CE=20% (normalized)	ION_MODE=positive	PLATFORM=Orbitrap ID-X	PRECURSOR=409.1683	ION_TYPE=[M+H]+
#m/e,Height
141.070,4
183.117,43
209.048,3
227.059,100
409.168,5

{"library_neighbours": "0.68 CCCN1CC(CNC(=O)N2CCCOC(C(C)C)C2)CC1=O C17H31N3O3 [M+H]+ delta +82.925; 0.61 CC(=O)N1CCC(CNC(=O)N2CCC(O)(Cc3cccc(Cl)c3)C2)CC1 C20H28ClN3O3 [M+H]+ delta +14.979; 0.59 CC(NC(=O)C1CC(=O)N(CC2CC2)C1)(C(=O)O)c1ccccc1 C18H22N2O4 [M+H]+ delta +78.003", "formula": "C24H25ClN2O2", "fragments": "227.059 C10H12ClN2O2+; 183.117 C14H15+; 141.070 C11H9+", "class": "Benzenoids / Naphthalenes", "smiles": "CC(C)(Cc1ccc2ccccc2c1)NCC(O)COc1cccc(Cl)c1C#N"}
